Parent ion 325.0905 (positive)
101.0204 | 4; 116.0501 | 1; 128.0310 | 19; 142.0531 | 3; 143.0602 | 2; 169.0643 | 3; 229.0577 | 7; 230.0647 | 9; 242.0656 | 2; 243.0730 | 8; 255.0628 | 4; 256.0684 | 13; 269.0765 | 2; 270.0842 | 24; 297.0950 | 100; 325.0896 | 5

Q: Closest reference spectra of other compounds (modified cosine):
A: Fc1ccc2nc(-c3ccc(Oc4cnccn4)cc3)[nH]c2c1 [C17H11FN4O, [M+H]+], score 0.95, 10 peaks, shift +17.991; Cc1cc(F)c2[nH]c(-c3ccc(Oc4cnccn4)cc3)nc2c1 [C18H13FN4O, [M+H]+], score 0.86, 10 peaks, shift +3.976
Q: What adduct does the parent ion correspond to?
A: [M+H]+
Q: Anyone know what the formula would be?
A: C17H10F2N4O
Q: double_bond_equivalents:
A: 14
Q: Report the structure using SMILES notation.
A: c1cc(-c2nc3cc(F)c(F)cc3[nH]2)ccc1Oc1cnccn1
Q: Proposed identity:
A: 5,6-difluoro-2-[4-(pyrazin-2-yloxy)phenyl]-1H-1,3-benzodiazole
Q: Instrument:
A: Bruker timsTOF Pro 2
Q: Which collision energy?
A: 40 eV
Q: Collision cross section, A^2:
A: 177.6
